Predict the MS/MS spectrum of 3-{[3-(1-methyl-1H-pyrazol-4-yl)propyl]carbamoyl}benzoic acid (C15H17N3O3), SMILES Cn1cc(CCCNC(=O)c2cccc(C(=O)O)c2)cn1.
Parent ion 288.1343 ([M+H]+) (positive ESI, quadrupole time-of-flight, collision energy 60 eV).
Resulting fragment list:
dominant (> 30 %) | 95.061 [C5H7N2+],121.029 [C7H5O2+],149.026
intermediate (5–30 %) | 65.039,75.024 [C6H3+],77.040 [C6H5+],93.034 [C6H5O+],103.018 [C7H3O+],105.034 [C7H5O+],109.076 [C6H9N2+]
minor (≤ 5 %) | 80.050 [C5H6N+],106.065 [C7H8N+],116.050 [C8H6N+],130.066 [C9H8N+],142.053,157.077
